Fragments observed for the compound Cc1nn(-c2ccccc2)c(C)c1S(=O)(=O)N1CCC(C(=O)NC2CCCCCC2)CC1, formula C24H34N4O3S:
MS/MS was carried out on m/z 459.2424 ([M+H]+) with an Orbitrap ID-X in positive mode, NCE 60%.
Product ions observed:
BIG PEAKS	235.0540 / 163.0537 [C5H11N2O2S+] / 118.0651 [C8H8N+]
MID-SIZE PEAKS	191.0487 [C6H11N2O3S+] / 173.1076 [C11H13N2+] / 171.0918 [C11H11N2+] / 111.0916 [C6H11N2+] / 106.0651 [C7H8N+] / 97.1012 [C7H13+] / 84.0807 [C5H10N+] / 82.0650 [C5H8N+] / 55.0542 [C4H7+]
